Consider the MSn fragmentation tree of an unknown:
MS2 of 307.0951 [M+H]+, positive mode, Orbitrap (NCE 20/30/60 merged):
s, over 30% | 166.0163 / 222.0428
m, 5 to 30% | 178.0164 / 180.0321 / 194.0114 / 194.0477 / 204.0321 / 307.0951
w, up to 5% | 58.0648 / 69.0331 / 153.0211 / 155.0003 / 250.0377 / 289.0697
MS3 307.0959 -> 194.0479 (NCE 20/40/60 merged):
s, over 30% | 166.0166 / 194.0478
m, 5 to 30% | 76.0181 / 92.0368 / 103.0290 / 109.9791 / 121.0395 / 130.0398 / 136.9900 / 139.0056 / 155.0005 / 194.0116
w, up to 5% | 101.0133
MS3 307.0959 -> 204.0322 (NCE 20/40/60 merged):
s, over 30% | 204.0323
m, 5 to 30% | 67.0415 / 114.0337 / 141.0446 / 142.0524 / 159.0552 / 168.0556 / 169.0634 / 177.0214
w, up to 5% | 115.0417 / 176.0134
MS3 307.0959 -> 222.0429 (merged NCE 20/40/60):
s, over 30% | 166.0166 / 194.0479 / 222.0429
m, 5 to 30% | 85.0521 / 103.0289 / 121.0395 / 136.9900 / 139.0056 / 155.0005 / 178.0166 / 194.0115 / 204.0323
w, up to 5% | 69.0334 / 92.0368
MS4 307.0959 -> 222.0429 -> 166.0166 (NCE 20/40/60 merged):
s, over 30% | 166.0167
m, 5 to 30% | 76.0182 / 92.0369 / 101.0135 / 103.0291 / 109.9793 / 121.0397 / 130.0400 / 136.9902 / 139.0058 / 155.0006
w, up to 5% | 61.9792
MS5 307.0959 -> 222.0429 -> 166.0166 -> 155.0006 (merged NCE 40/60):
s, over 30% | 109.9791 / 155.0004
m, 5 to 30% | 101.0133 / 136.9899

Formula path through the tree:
C14H16ClN4O2+ -(C5H7NO2)-> C9H9ClN3+
C14H16ClN4O2+ -(C4H9NO2)-> C10H7ClN3+
C14H16ClN4O2+ -(C4H7NO)-> C10H9ClN3O+ -(C3H4O)-> C7H5ClN3+
{"formula": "C14H15ClN4O2", "smiles": "N#Cc1cnc(N2CCOC(C(=O)NC3CC3)C2)c(Cl)c1", "name": "4-(3-chloro-5-cyanopyridin-2-yl)-N-cyclopropylmorpholine-2-carboxamide"}
